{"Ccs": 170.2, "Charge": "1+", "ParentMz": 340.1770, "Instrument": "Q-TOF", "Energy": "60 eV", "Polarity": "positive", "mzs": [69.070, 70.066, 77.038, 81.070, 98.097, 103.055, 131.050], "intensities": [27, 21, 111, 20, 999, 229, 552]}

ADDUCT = [M+H]+
NEUTRAL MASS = 339.1695
FORMULA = C18H21N5O2
FRAGMENTS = 131.050 C9H7O+, 103.055 C8H7+, 98.097 C6H12N+, 77.038 C6H5+
SMILES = O=C(NCc1coc2ccccc12)N1CCC(Cn2cnnc2)CC1
NAME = N-[(1-benzofuran-3-yl)methyl]-4-[(4H-1,2,4-triazol-4-yl)methyl]piperidine-1-carboxamide
